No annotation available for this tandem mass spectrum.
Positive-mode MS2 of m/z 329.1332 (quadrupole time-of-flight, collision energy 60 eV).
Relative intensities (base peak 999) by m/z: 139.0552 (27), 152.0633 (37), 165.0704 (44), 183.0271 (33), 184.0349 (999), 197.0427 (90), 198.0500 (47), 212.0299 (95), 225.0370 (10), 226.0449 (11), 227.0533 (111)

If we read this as [M+H]+, the neutral should be 329.1332 - 1.0073 = 328.1259 Da.
Formula: C18H20N2O2S, +4.2 ppm, RDBE 10 (one of 58 candidates at 10 ppm).
Annotated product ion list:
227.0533 C14H11OS+, loss of C4H10N2O
212.0299 C13H8OS+, loss of C5H13N2O
198.0500 C13H10S+, loss of C5H11N2O2
197.0427 C13H9S+, loss of C5H12N2O2
184.0349 C12H8S+, loss of C6H13N2O2
183.0271 C12H7S+, loss of C6H14N2O2
For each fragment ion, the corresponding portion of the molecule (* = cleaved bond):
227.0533 *C(=O)c1ccc(C)cc1Sc1ccccc1
212.0299 *C(=O)c1ccc(*)cc1Sc1ccccc1
198.0500 *c1ccc(C)cc1Sc1ccccc1
197.0427 *c1ccc(C)cc1Sc1ccccc1
The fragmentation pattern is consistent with CC(=O)NCCNC(=O)c1ccc(C)cc1Sc1ccccc1, formula C18H20N2O2S.
